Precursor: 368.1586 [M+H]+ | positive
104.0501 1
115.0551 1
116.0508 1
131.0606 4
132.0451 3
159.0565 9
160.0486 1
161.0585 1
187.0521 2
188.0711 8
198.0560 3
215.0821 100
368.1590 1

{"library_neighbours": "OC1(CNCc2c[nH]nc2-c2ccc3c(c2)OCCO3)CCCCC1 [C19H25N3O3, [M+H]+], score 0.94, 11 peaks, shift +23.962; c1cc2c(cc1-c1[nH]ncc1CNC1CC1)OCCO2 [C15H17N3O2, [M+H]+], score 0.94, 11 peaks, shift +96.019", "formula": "C18H20F3N3O2", "groups": "tertiary amine; benzene ring; piperidine; pyrazole; trifluoromethyl", "smiles": "FC(F)(F)C1CCCN(Cc2c[nH]nc2-c2ccc3c(c2)OCCO3)C1", "instrument": "Bruker timsTOF Pro 2", "collision_energy": "20/40/60 eV combined", "ccs": "176.1"}
